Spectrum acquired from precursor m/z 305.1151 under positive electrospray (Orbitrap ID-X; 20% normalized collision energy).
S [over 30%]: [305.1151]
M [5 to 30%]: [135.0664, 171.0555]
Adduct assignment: [M+H]+
Monoisotopic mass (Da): 304.1073
Neutral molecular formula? C16H12N6O
Structure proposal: c1ccc2ncccc2c1NC(=O)c1ccc2nnc(C)n2n1
